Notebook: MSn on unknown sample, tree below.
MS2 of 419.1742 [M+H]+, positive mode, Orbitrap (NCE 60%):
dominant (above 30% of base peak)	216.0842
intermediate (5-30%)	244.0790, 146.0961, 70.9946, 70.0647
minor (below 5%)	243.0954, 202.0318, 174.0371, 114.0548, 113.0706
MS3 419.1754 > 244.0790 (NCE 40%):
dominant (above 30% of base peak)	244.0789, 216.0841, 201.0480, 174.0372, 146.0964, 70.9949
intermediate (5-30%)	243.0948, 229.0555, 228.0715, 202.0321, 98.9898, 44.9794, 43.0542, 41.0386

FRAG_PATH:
C20H27N4O4S+ -(C6H13N3O3)-> C14H14NOS+
Write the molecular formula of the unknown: C20H26N4O4S. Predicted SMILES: CC(C)c1ccc(-c2nc(CC(=O)NC(CCCNC(N)=O)C(=O)O)cs2)cc1. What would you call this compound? (2R)-5-(carbamoylamino)-2-(2-{2-[4-(propan-2-yl)phenyl]-1,3-thiazol-4-yl}acetamido)pentanoic acid.
